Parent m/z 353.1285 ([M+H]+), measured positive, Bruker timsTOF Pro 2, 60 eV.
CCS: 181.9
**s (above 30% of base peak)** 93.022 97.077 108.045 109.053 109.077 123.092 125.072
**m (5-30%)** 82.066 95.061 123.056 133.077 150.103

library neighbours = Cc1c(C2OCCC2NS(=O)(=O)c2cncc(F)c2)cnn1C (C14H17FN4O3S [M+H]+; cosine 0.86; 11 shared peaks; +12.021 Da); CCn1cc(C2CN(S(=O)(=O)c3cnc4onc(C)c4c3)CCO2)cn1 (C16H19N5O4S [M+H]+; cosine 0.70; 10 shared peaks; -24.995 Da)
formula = C15H20N4O4S
rdbe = 8
smiles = COc1cncc(S(=O)(=O)NC2CCOC2c2cnn(C)c2C)c1
